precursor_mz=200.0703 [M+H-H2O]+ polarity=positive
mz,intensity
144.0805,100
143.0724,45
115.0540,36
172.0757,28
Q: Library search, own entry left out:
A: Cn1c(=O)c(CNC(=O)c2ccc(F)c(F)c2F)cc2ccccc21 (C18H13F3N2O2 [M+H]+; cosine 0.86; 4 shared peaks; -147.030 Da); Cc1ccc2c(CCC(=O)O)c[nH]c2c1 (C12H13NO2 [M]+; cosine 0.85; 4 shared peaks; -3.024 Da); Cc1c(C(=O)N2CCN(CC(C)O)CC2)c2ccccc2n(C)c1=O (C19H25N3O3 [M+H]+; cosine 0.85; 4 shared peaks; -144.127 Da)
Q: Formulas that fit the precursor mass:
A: C10H13F2NS (-0.4 ppm), C12H11NO3 (-1.4 ppm), C7H12ClN5O (+2.5 ppm); 5 CHNOPSFCl formulas within 5 ppm
Q: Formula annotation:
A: C12H11NO3
Q: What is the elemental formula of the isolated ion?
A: C12H10NO2+
Q: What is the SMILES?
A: Cc1cc(C)c2[nH]cc(C(=O)O)c(=O)c2c1
Q: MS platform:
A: Orbitrap ID-X
Q: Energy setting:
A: NCE 45
